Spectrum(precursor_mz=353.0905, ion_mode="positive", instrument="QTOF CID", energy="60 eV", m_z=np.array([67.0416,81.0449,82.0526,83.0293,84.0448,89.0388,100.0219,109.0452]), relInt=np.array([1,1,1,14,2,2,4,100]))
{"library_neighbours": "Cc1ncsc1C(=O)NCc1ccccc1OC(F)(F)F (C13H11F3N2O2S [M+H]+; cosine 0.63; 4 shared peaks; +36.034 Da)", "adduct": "[M+H]+", "formula": "C15H17FN4OS2", "rdbe": "9", "groups": "amide; thioether; benzene ring; aryl fluoride", "smiles": "C=CCNc1nnc(SCC(=O)N(C)Cc2ccc(F)cc2)s1"}
